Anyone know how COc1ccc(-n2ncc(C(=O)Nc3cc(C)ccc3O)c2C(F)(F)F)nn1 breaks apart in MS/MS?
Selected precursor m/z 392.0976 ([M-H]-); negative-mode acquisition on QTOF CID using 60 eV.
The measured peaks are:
over 30%: m/z 148.041 [C8H6NO2-]	109.027
5 to 30%: m/z 112.008	184.013	152.019	186.028	92.995	172.025	173.009	158.022	192.026	81.021
up to 5%: m/z 132.015	130.019	77.039 [C6H5-]
Collision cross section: 197.2
